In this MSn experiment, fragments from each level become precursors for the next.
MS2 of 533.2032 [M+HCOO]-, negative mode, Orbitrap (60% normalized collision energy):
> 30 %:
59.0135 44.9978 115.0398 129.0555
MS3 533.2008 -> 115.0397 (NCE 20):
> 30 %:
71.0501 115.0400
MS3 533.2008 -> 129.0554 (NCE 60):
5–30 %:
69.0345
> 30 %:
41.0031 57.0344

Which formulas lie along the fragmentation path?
C27H33O11- -(C22H26O8)-> C5H7O3-
C27H33O11- -(C21H24O8)-> C6H9O3-
Formula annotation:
C26H32O9
So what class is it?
Lipids and lipid-like molecules > Prenol lipids > Triterpenoids
Classification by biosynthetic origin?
Terpenoids / Triterpenoids
Can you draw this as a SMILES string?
CC1(C)OC(=O)CC(O)C2(C)C1CC(=O)C1(C)C2C(O)CC2(C)C(c3ccoc3)OC(=O)C3OC321
Which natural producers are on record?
Clausena excavata
